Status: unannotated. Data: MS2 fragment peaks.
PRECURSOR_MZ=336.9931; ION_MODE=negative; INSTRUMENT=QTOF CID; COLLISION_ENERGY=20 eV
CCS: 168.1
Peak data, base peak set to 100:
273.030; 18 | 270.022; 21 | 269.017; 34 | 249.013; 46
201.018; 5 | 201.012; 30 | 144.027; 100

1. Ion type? [M-H]-
2. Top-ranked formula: C11H9F3N2O3S2
3. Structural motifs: sulfone, thiophene, trifluoromethyl
4. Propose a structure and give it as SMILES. O=S1(=O)CC(c2nc(-c3ccsc3)no2)C(C(F)(F)F)C1
